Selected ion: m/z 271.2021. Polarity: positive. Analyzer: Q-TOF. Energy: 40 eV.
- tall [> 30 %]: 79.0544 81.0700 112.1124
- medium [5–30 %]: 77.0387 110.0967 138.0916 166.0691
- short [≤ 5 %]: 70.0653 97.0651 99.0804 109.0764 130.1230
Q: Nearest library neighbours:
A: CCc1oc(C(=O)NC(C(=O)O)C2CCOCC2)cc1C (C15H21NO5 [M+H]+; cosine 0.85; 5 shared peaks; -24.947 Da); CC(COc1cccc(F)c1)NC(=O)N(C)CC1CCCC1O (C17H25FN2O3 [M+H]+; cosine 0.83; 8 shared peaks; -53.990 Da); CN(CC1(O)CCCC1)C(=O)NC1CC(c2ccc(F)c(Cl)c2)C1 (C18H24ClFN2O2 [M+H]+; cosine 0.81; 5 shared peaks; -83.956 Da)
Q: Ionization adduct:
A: [M+H]+
Q: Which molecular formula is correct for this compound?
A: C14H26N2O3
Q: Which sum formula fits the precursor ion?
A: C14H27N2O3+
Q: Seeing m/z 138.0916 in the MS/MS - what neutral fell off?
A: C6H15NO2
Q: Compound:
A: 3-[(1-hydroxycyclopentyl)methyl]-3-methyl-1-(oxepan-4-yl)urea
Q: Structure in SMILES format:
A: CN(CC1(O)CCCC1)C(=O)NC1CCCOCC1
